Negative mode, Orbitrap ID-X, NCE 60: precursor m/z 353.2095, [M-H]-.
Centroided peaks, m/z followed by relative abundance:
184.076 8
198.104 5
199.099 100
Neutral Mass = 354.2168
Fragments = 199.099 C11H11N4-, 198.104 C12H12N3-
Formula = C19H26N6O
Smiles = CCc1cc(NC2CCN(CC(=O)NC)CC2)nc(-c2ccncc2)n1
